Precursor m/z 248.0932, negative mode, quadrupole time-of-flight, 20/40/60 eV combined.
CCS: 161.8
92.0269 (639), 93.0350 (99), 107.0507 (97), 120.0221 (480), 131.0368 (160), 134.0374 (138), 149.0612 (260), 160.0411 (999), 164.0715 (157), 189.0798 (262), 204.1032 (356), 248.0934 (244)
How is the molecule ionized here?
[M-H]-
Possible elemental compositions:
C13H15NO4 (+1.5 ppm), C11H17F2NOS (+2.3 ppm), C14H11N5 (-3.9 ppm), C8H16ClN5O2 (+4.9 ppm), C14H16FNS (+6.9 ppm); 10 CHNOPSFCl formulas within 10 ppm
MolecularFormula:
C13H15NO4
Assigned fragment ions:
204.1032 C12H14NO2-; 189.0798 C11H11NO2-; 164.0715 C9H10NO2-; 160.0411 C9H6NO2-; 149.0612 C9H9O2-; 134.0374 C8H6O2-; 120.0221 C7H4O2-; 92.0269 C6H4O-
Which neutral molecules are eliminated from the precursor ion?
CO2 (carbon dioxide) to 204.1032
Enter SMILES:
COc1ccc(C(=O)N(CC(=O)O)C2CC2)cc1
